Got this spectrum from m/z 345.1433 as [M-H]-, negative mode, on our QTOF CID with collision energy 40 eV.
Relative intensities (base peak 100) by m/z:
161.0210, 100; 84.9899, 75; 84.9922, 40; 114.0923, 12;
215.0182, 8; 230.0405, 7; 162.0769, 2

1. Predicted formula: C16H21F3N2O3
2. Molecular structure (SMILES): CC1CN(C(=O)NC(C)c2ccc(OC(F)(F)F)cc2)CC(C)O1
